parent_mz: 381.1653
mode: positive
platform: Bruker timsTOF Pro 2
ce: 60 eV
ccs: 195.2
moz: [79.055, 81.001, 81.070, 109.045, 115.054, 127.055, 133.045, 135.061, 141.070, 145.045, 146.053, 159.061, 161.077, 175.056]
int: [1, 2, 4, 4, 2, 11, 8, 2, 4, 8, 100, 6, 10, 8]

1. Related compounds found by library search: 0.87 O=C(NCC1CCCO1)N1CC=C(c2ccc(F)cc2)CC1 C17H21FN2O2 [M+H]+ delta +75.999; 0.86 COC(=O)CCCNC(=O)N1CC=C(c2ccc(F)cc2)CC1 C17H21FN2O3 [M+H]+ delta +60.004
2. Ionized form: [M+H]+
3. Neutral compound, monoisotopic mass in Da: 380.1570
4. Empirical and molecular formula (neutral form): C19H25FN2O3S
5. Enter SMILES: CS(=O)(=O)C1CCC(NC(=O)N2CC=C(c3ccc(F)cc3)CC2)CC1
